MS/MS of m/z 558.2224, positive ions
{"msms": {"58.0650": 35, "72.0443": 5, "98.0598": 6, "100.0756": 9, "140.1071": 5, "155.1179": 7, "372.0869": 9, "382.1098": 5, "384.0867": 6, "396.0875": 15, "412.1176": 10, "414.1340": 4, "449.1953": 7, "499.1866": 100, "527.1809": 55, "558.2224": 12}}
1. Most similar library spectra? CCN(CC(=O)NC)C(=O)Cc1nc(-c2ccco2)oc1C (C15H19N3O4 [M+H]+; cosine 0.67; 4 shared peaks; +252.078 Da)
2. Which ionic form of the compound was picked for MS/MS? [M+H]+
3. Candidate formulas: C26H32ClN7O5 (-0.4 ppm), C24H28FN9O6 (+0.8 ppm), C25H38ClFN5O2PS (-0.9 ppm), C21H42Cl2FNO10 (-3.3 ppm); 223 CHNOPSFCl formulas within 5 ppm
4. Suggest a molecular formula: C26H32ClN7O5
5. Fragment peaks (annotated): 527.1809 C25H28ClN6O5+; 499.1866 C24H28ClN6O4+; 58.0650 C3H8N+
6. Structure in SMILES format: CNC(=O)COc1cc2cc(Nc3nc(N4CCC(C(=O)N(C)C)CC4)ncc3Cl)cc(OC)c2n(C)c1=O
7. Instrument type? Orbitrap ID-X, MSn scans merged into one pseudo-MS2
8. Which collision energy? merged NCE 20/30/40/60
